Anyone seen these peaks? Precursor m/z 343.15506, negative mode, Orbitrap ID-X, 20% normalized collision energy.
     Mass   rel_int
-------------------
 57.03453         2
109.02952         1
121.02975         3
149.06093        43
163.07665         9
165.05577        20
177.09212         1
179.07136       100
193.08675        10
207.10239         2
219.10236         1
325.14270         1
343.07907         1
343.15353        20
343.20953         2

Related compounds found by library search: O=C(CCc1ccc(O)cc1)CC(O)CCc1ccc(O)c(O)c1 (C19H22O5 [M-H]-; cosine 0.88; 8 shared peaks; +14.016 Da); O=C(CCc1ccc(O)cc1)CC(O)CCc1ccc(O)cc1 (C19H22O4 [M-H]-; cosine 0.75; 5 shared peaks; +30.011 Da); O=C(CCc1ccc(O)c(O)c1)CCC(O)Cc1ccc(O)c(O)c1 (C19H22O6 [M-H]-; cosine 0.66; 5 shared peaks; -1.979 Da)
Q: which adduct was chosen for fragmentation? [M-H]-
Elemental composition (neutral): C20H24O5
Fragment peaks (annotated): 179.07136 C10H11O3-, 165.05577 C9H9O3-, 149.06093 C9H9O2-
